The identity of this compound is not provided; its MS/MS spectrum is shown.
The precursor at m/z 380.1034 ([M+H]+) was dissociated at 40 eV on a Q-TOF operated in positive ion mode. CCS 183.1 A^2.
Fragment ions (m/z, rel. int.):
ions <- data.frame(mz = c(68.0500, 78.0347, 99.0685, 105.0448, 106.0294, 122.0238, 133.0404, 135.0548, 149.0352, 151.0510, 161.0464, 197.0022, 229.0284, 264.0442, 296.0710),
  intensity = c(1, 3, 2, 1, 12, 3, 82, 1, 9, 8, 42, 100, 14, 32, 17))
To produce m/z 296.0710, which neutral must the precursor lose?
C3H4N2O
Top-ranked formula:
C15H17N5O5S
Which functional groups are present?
methoxy; sulfonamide; pyridine; pyrrolidine
Can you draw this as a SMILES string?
COC1CC(c2nc(C)no2)N(S(=O)(=O)c2cnc3onc(C)c3c2)C1
